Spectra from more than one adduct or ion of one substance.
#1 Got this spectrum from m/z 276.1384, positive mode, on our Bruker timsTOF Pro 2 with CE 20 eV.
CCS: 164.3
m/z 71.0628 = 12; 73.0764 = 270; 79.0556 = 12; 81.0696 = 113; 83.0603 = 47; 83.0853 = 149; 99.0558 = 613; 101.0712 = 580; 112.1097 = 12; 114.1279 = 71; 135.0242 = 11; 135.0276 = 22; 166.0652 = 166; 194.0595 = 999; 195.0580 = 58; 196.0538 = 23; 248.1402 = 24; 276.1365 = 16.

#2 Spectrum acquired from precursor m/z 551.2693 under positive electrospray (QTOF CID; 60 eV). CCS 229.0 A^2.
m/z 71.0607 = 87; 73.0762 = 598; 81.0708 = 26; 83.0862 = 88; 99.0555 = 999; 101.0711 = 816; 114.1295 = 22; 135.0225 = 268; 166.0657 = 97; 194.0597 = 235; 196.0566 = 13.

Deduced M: 275.1311 from 276.1384 as [M+H]+; 275.1310 from 551.2693 as [2M+H]+.
FORMULA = C11H21N3O3S
FRAGMENTS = from the [M+H]+ precursor, 194.0595 C5H12N3O3S+, 166.0652 C4H12N3O2S+, 101.0712 C4H9N2O+, 99.0558 C4H7N2O+, 73.0764 C3H9N2+
SMILES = C1CNC(=O)CN1S(=O)(=O)N(C)C1CCCCC1
